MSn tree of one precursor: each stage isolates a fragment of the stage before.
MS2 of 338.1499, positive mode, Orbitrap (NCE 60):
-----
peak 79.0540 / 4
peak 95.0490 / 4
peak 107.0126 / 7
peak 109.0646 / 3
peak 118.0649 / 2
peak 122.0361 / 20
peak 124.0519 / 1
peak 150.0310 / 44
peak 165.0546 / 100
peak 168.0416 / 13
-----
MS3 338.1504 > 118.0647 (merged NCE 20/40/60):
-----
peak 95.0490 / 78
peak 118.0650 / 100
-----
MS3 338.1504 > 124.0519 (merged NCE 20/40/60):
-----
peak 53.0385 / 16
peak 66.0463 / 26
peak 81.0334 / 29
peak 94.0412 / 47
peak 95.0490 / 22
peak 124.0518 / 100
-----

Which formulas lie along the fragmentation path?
C19H20N3O3+ -(C12H12N3O)-> C7H8O2+
What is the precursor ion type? [M+H]+. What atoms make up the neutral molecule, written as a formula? C19H19N3O3. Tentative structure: COc1cccc(OC)c1C(=O)Nc1cnn(-c2ccccc2)c1C.
